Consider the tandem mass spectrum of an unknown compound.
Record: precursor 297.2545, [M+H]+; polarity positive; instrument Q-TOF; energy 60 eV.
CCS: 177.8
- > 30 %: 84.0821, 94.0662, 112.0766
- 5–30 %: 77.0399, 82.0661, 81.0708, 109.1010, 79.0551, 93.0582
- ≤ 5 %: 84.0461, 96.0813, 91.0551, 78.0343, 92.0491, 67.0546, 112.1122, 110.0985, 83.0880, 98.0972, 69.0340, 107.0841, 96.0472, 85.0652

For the [M+H]+ case the neutral comes to 297.2545 - 1.0073 = 296.2472 Da.
3 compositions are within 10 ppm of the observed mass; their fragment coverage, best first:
C17H32N2O2 +2.9 ppm, 90%
C10H29FN8O +8.1 ppm, 34%
C12H30F2N6 -9.4 ppm, 3%
C10H29FN8O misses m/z 110.0985; C17H32N2O2 gets it as C7H12N+.
C17H32N2O2 is favoured by the fragmentation data (+2.9 ppm; RDBE 3).
Proposed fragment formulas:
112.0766 C6H10NO+, loss of C11H23NO
94.0662 C6H8N+, loss of C11H25NO2
84.0821 C5H10N+, loss of C12H23NO2; tetrahydropyridinium (piperidine type)
82.0661 C5H8N+, loss of C12H25NO2
77.0399 C6H5+, loss of C11H28N2O2
Correct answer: CCOC1CC(N(C)C(=O)C2CCNCC2)C1(CC)CC with formula C17H32N2O2
